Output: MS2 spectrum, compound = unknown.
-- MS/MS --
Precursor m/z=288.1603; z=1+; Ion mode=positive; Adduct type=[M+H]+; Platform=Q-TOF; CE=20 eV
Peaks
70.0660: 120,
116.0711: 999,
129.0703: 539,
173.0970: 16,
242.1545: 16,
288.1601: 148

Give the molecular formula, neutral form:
C17H21NO3
Putative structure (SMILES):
O=C(O)C1CCCN1C(=O)CC1CCc2ccccc2C1
